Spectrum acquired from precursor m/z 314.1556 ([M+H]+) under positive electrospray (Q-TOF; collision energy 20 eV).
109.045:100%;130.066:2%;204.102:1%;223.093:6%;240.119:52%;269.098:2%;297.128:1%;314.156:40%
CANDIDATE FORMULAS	C13H28ClNO3S (+1.5 ppm), C19H20FNO2 (+1.6 ppm), C14H23N3O3S (+7.4 ppm); 29 CHNOPSFCl formulas within 10 ppm
FORMULA	C19H20FNO2
FRAGMENTS	240.119 C16H15FN+, 223.093 C16H12F+, 109.045 C7H6F+
SMILES	CCOC(=O)C1(NCc2ccc(F)cc2)Cc2ccccc2C1
